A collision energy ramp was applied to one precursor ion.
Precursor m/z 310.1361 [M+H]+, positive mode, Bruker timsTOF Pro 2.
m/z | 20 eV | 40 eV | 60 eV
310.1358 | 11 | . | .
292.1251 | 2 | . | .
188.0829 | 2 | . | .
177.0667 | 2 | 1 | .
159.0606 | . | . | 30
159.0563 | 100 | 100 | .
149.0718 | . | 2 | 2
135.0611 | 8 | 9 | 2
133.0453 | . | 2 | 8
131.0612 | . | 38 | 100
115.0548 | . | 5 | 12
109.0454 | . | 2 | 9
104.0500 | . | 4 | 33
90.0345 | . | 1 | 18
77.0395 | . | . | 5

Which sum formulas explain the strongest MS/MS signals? 159.0563 C9H7N2O+, 115.0548 C9H7+. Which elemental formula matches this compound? C18H16FN3O. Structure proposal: Cc1nc2c(C(=O)NC3CC3c3ccc(F)cc3)cccc2[nH]1.
